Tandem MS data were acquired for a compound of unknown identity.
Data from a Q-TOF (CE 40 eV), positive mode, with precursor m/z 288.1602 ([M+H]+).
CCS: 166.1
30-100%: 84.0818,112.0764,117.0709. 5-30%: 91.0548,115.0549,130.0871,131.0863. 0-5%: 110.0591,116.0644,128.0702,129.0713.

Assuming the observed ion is [M+H]+, M is 288.1602 - 1.0073 = 287.1529 Da.
Neutral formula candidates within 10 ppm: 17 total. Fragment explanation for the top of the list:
C17H21NO3 +2.7 ppm, 99%
C11H22N5O2P +6.3 ppm, 91%
C10H18FN7O2 +8.1 ppm, 92%
Fragment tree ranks C17H21NO3 first (+2.7 ppm, RDBE 8).
Breaking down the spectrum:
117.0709 C9H9+, loss of C8H13NO3
115.0549 C9H7+, loss of C8H15NO3
112.0764 C6H10NO+, loss of C11H12O2
91.0548 C7H7+, loss of C10H15NO3; benzyl/tropylium
84.0818 C5H10N+, loss of C12H12O3; tetrahydropyridinium (piperidine type)
Explained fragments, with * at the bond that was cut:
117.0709 *CC=Cc1ccccc1
115.0549 *CC=Cc1ccccc1
84.0818 *C1CCCN(*)C1
The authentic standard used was 1-(5-phenylpent-4-enoyl)piperidine-3-carboxylic acid, C17H21NO3, SMILES O=C(O)C1CCCN(C(=O)CCC=Cc2ccccc2)C1.
